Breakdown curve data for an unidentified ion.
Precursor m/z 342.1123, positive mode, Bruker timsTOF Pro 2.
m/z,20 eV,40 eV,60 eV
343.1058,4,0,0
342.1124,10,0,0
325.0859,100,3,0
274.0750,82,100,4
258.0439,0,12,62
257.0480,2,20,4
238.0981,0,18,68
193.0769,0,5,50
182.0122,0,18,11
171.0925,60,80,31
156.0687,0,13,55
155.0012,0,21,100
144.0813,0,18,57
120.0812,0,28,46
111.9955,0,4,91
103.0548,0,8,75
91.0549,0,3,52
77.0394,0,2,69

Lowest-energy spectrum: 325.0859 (C17H14ClN4O+) on top. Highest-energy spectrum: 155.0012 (C6H4ClN2O+) on top.
ADDUCT: [M+H]+
FRAGMENTS: 325.0859 C17H14ClN4O+; 274.0750 C14H13ClN3O+; 258.0439 C13H9ClN3O+; 257.0480 C14H10ClN2O+; 238.0981 C14H12N3O+; 193.0769 C13H9N2+; 182.0122 C7H5ClN3O+; 171.0925 C11H11N2+
FORMULA: C17H16ClN5O
SMILES: NC(=O)c1cnc(NCc2cccc(Cn3cccn3)c2)c(Cl)c1
